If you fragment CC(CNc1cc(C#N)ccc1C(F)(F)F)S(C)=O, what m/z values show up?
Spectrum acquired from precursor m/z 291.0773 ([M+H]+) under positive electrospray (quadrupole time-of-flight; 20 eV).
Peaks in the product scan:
271.0708:5[C12H13F2N2OS+] 227.0798:100[C11H10F3N2+] 207.0736:41 204.0696:5 184.0634:4 75.0268:5[C3H7S+]
